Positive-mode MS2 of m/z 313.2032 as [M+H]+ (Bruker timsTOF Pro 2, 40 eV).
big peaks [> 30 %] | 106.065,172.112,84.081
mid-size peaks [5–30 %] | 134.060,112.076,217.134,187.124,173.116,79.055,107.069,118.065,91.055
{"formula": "C18H24N4O", "name": "2-{2-[(3,5-dimethyl-1H-pyrazol-1-yl)methyl]pyrrolidin-1-yl}-2-phenylacetamide", "smiles": "Cc1cc(C)n(CC2CCCN2C(C(N)=O)c2ccccc2)n1"}
